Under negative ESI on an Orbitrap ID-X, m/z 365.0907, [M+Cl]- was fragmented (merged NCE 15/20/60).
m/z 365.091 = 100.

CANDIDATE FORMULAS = C15H20F2N2O2S (-0.2 ppm), C14H22ClF3O3 (+1.0 ppm), C9H22N4O7S (+1.1 ppm), C18H19FN2OS (+3.3 ppm), C8H17F3N8OS (+4.5 ppm); 30 CHNOPSFCl formulas within 5 ppm
FORMULA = C15H20F2N2O2S
